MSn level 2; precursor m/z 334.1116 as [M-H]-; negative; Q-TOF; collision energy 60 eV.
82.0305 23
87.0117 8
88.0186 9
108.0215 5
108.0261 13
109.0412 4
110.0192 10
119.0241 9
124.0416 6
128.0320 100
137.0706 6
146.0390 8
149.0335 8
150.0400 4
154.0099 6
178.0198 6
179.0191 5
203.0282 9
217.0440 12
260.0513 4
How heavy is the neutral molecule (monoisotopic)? 335.1194
Formulas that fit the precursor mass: C15H15F2N5O2 (-1.5 ppm), C14H19F2NO6 (+2.5 ppm), C13H23ClN3O3P (+6.9 ppm), C13H21NO9 (-8.2 ppm); 59 CHNOPSFCl formulas within 10 ppm
Formula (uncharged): C15H15F2N5O2
Proposed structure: Cc1c(NC(=O)C2CC(=O)N(c3cc(F)cc(F)c3)C2)nnn1C
State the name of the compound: 1-(3,5-difluorophenyl)-N-(1,5-dimethyl-1H-1,2,3-triazol-4-yl)-5-oxopyrrolidine-3-carboxamide
